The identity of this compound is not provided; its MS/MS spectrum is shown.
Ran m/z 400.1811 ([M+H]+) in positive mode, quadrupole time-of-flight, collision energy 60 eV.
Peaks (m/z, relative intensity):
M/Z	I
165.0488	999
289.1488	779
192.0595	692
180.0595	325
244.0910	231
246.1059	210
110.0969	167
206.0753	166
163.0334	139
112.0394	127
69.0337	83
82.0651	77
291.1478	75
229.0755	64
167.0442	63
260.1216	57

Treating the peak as [M+H]+ leaves a neutral of 400.1811 - 1.0073 = 399.1738 Da.
The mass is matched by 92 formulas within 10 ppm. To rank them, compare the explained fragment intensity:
C17H26FN5O3S -0.5 ppm, 100%
C15H28F2N3O5P +0.9 ppm, 100%
C20H25N5O2S +2.3 ppm, 100%
C19H27ClFN3O3 +3.3 ppm, 99%
Parsimony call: C20H25N5O2S (+2.3 ppm, RDBE 11) beats C17H26FN5O3S, which covers the fragments equally but needs more heteroatom kinds.
The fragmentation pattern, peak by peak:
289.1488 C15H21N4S+, loss of C5H5NO2
246.1059 C13H16N3S+, loss of C7H10N2O2
244.0910 C13H14N3S+, loss of C7H12N2O2
206.0753 C10H12N3S+, loss of C10H14N2O2
192.0595 C9H10N3S+, loss of C11H16N2O2
180.0595 C8H10N3S+, loss of C12H16N2O2
165.0488 C8H9N2S+, loss of C12H17N3O2
163.0334 C8H7N2S+, loss of C12H19N3O2
110.0969 C7H12N+, loss of C13H14N4O2S
Substructure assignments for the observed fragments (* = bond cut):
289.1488 *N1CC2CN(c3ncnc4sc(CC)cc34)CC2(C)C1
246.1059 *C1CN(c2ncnc3sc(CC)cc23)CC1(*)C
244.0910 *C1CN(c2ncnc3sc(CC)cc23)CC1(*)C
206.0753 *CN(C*)c1ncnc2sc(CC)cc12
Annotation: s1c(CC)cc2c(N3CC4CN(C(=O)C5CCNC5=O)CC4(C)C3)ncnc12, C20H25N5O2S
